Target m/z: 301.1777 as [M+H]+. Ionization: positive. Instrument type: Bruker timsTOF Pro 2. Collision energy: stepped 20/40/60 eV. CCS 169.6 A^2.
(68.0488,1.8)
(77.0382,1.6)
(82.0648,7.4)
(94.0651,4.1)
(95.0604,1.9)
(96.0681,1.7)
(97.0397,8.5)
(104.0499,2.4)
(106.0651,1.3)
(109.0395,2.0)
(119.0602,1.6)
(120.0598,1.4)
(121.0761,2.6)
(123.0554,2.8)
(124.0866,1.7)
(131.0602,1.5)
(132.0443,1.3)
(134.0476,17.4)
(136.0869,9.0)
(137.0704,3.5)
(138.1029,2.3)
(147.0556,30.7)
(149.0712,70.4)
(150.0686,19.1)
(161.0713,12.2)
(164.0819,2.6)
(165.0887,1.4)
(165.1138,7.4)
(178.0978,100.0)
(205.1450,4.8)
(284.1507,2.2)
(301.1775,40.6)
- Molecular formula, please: C15H20N6O
- Precursor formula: C15H21N6O+
- In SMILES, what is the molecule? Cn1nc(C2CC2)nc1CN1CCCC1c1ccc(O)nn1
